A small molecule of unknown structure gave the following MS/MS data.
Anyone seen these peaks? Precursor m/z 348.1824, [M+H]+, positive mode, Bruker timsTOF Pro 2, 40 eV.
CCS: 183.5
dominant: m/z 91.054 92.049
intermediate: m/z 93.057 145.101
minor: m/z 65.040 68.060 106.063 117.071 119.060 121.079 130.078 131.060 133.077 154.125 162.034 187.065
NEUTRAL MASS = 347.1746
PRECURSOR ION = C20H22N5O+
FRAGMENTS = 93.057 C6H7N+, 92.049 C6H6N+, 91.054 C7H7+
DIAGNOSTIC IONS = 91.054 = benzyl/tropylium
FORMULA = C20H21N5O
RDBE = 13
GROUPS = amide, benzene ring, pyridine
SMILES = O=C(NC(c1ccccc1)C1CCC1)c1cn(Cc2cccnc2)nn1
NAME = N-[cyclobutyl(phenyl)methyl]-1-[(pyridin-3-yl)methyl]-1H-1,2,3-triazole-4-carboxamide
